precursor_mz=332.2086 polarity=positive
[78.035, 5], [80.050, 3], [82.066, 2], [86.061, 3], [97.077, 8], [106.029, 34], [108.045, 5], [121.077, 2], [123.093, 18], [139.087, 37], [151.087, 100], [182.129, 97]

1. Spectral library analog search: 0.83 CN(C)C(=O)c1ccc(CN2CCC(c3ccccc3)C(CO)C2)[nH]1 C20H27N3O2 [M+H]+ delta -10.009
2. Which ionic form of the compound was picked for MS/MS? [M+H]+
3. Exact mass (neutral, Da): 331.2008
4. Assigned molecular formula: C17H25N5O2
5. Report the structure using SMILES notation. Cc1n[nH]c(C)c1C1COCCN1Cc1ccc(C(=O)N(C)C)[nH]1
6. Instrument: Bruker timsTOF Pro 2
7. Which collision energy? 40 eV
8. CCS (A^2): 175.8
